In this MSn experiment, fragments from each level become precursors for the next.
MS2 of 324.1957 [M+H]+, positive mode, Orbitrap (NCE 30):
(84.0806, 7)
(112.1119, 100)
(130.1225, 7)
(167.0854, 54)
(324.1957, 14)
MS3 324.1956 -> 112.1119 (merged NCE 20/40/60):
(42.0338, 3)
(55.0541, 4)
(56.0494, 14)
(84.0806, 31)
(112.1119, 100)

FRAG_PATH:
C21H26NO2+ -(C14H12O2)-> C7H14N+
- Determine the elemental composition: C21H25NO2
- What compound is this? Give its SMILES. CCN1CCCC(OC(=O)C(c2ccccc2)c2ccccc2)C1
- What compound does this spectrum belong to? piperidolate
